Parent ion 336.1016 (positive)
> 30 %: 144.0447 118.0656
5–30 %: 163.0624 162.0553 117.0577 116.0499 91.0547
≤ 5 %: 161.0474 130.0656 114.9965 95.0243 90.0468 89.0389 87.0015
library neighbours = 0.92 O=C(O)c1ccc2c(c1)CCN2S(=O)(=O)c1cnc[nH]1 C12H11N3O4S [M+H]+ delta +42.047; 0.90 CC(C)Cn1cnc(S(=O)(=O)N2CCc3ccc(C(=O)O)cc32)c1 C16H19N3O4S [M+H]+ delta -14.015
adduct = [M+H]+
formula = C15H17N3O4S
rdbe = 9
smiles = CC(C)n1cnc(S(=O)(=O)N2CCc3c(C(=O)O)cccc32)c1
instrument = Bruker timsTOF Pro 2
collision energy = 60 eV
ccs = 174.8
